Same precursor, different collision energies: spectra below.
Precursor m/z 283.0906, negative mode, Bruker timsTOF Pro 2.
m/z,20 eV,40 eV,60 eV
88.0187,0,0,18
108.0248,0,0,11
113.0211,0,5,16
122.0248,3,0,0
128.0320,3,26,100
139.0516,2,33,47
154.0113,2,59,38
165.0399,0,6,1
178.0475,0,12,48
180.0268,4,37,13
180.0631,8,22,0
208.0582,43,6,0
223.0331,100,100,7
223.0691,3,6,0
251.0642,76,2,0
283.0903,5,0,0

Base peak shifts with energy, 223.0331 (C10H5F2N2O2-) first, then 128.0320 (C6H4F2N-) at the top of the ramp.
Q: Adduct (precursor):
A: [M-H]-
Q: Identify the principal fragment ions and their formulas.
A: 251.0642 C12H9F2N2O2-, 223.0331 C10H5F2N2O2-, 208.0582 C11H8F2NO-, 180.0631 C10H8F2N-, 180.0268 C9H4F2NO-, 178.0475 C10H6F2N-, 154.0113 C7H2F2NO-, 139.0516 C6H7N2O2-
Q: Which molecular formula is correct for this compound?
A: C13H14F2N2O3
Q: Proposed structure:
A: COC(=O)N1CCCC1C(=O)Nc1ccc(F)c(F)c1
